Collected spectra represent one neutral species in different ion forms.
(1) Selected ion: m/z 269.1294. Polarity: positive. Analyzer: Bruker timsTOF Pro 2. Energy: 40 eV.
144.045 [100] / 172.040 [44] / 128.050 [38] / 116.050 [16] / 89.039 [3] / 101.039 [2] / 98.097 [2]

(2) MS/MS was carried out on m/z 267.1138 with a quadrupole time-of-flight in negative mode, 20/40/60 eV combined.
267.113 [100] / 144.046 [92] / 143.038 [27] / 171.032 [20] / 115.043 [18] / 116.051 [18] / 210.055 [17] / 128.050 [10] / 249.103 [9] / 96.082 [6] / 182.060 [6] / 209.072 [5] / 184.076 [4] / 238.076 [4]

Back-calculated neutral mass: 268.1221 from 269.1294 as [M+H]+; 268.1211 from 267.1138 as [M-H]-.
Question: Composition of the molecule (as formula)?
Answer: C16H16N2O2
Question: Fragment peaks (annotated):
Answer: from the [M-H]- precursor, 171.032 C10H5NO2-; 144.046 C9H6NO-; 143.038 C9H5NO-; 116.051 C8H6N-; 115.043 C8H5N-
Question: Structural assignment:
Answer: c1ccc2c(C(=O)N(CC=C)CC=C)c(O)cnc2c1
